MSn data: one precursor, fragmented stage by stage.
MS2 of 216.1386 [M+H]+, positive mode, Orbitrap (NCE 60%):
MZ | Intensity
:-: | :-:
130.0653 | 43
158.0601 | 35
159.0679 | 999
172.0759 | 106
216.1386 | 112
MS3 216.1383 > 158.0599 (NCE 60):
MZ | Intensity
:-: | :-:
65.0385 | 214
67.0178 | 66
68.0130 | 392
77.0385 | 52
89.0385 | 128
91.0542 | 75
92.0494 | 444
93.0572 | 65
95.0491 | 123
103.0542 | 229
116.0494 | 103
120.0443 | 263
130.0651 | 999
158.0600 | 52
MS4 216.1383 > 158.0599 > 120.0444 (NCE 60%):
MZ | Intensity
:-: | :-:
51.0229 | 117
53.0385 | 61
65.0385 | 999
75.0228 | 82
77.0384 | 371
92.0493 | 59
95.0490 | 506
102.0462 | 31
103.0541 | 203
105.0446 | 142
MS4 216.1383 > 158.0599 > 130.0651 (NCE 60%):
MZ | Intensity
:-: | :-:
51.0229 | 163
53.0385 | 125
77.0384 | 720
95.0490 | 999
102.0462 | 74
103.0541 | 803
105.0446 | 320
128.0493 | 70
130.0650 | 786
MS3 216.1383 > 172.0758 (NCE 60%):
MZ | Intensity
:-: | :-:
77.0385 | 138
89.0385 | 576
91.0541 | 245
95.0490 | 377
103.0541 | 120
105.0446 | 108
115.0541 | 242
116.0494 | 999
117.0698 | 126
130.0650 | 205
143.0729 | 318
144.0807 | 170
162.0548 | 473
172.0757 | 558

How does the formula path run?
C14H18NO+ -(C4H10)-> C10H8NO+ -(C3H2)-> C7H6NO+
C14H18NO+ -(C4H10)-> C10H8NO+ -(CO)-> C9H8N+
C14H18NO+ -(C3H8)-> C11H10NO+
Q: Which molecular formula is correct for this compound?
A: C14H17NO
Q: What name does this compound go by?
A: 2-Pentyl-1H-quinolin-4-one
Q: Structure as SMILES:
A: CCCCCc1cc(=O)c2ccccc2[nH]1
